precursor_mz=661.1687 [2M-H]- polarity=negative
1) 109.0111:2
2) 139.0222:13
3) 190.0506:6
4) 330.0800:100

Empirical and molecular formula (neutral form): C17H17NO4S
Assigned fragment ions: 330.0800 C17H16NO4S-; 190.0506 C10H8NO3-; 139.0222 C7H7OS-
Any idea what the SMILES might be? O=C(O)c1cccc(CCNC(=O)c2cc3c(s2)CCOC3)c1
What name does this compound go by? 3-[2-({4H,6H,7H-thieno[3,2-c]pyran-2-yl}formamido)ethyl]benzoic acid
Which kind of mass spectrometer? Bruker timsTOF Pro 2
Which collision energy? 20/40/60 eV combined
Collision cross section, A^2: 247.0
